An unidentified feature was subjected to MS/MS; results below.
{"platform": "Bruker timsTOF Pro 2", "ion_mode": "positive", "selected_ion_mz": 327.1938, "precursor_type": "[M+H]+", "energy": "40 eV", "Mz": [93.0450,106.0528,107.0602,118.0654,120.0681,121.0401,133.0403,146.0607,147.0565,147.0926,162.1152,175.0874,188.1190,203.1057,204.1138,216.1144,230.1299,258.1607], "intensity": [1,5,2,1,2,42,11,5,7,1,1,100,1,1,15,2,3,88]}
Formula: C17H22N6O
Smiles: O=C(c1ccc(NCC2CC2)nc1)N1CCCC1Cn1ccnn1
